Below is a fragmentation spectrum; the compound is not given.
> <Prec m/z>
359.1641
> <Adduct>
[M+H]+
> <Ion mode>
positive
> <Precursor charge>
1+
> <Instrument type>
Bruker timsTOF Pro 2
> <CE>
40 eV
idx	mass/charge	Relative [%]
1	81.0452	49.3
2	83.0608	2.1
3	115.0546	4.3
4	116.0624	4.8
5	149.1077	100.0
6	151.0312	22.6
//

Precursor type [M+H]+; M(neutral) = 359.1641 - 1.0073 = 358.1568 Da.
Searched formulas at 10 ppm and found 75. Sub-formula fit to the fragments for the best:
C14H20F2N6O3 +0.9 ppm, 100%
C16H26N2O5S +1.6 ppm, 100%
C19H23ClN4O +2.2 ppm, 100%
Both C19H23ClN4O and C14H20F2N6O3 account for the product ions equally. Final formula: C19H23ClN4O (+2.2 ppm, RDBE 10).
Sub-formulas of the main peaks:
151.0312 C9H8Cl+, loss of C10H16N4O
149.1077 C9H13N2+, loss of C10H11ClN2O
116.0624 C9H8+, loss of C10H16ClN4O
115.0546 C9H7+, loss of C10H17ClN4O
81.0452 C4H5N2+, loss of C15H19ClN2O
Substructures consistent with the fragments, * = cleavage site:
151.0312 *C1CCc2c(Cl)cccc21
149.1077 *Cc1ccn(C2CCCC2)n1
116.0624 *c1cccc2c1CCC2*
115.0546 *c1cccc2c1CCC2*
Result: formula C19H23ClN4O, SMILES O=C(NCc1ccn(C2CCCC2)n1)NC1CCc2c(Cl)cccc21
Note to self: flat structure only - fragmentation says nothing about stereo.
